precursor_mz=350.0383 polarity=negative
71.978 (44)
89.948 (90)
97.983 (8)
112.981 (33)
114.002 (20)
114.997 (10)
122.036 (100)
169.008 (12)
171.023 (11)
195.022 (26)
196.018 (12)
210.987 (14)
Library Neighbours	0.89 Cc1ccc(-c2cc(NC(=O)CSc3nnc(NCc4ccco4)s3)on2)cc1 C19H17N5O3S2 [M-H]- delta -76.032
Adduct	[M-H]-
Neutral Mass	351.0460
Candidate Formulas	C13H13N5O3S2 (-1.2 ppm), C10H17ClF2NO6P (+1.6 ppm), C10H14N3O9P (-3.4 ppm), C18H10ClF4N (+5.1 ppm); 123 CHNOPSFCl formulas within 10 ppm
Formula	C13H13N5O3S2
Smiles	Cc1cc(NC(=O)CSc2nnc(NCc3ccco3)s2)on1
Instrument	Bruker timsTOF Pro 2
Collision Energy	40 eV
Ccs	252.3
